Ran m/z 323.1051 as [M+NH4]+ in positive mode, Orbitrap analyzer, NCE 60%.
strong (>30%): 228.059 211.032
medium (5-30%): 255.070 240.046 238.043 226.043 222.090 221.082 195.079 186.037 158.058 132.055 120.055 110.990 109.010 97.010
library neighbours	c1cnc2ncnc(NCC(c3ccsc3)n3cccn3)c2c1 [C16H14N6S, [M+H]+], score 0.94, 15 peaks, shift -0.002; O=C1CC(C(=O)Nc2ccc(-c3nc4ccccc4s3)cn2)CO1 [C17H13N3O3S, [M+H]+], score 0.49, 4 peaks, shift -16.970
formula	C15H15NO4S
fragments	228.059 C14H12OS+, 226.043 C14H10OS+, 110.990 C5H3OS+, 109.010 C6H5S+, 97.010 C5H5S+
smiles	Cc1ccsc1C(O)CNC(=O)c1ccc2c(c1)OCO2
